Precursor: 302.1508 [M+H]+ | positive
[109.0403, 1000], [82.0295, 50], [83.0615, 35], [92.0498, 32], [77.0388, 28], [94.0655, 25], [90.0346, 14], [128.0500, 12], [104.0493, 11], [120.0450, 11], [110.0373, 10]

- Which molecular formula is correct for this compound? C16H19N3O3
- For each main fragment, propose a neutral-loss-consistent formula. 109.0403 C5H5N2O+, 92.0498 C6H6N+, 83.0615 C4H7N2+
- Putative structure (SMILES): Cc1c(C(=O)Nc2cccc(C(=O)O)c2)cnn1CC(C)C
- Proper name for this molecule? 3-[5-methyl-1-(2-methylpropyl)-1H-pyrazole-4-amido]benzoic acid
- Instrument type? Bruker timsTOF Pro 2
- Which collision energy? 60 eV
